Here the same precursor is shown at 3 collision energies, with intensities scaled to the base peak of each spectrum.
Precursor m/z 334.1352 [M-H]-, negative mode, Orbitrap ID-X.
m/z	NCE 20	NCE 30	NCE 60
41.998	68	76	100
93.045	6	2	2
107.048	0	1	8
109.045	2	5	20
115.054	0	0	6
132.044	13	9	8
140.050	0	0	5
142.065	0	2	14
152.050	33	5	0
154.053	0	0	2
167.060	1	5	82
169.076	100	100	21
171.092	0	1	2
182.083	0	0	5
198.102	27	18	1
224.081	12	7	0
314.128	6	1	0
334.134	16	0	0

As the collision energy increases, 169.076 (C11H9N2-) gives way to 41.998 (CNO-) as the dominant ion.
{"fragments": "224.081 C13H10N3O-; 198.102 C12H12N3-; 169.076 C11H9N2-; 167.060 C11H7N2-; 142.065 C10H8N-; 132.044 C8H6NO-; 109.045 C7H6F-; 41.998 CNO-", "formula": "C20H18FN3O", "smiles": "O=C(Cc1ccccc1F)N1CCc2[nH]cnc2C1c1ccccc1", "name": "2-(2-FLUOROPHENYL)-1-{4-PHENYL-1H,4H,5H,6H,7H-IMIDAZO[4,5-C]PYRIDIN-5-YL}ETHAN-1-ONE"}
